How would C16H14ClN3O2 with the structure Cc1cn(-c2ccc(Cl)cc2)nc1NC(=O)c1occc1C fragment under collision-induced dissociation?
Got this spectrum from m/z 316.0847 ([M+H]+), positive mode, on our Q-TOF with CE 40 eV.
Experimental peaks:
ions = [(83.0498,170),(109.0291,956),(130.0660,152),(131.0736,227),(138.0110,159),(143.0739,202),(155.0614,381),(164.0273,302),(191.0376,269),(206.0489,711),(207.1008,149),(228.0330,205),(230.0488,221),(234.0435,999),(270.0799,422),(280.0650,279),(283.0514,347),(298.0759,961)]
